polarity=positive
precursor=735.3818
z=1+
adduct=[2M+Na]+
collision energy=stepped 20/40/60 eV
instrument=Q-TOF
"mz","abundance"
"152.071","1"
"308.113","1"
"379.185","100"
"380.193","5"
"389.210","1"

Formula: C18H24N6O2
Smiles: Cc1ccnn1CC(=O)N1CCC(c2cc(O)nc(N3CCCC3)n2)C1
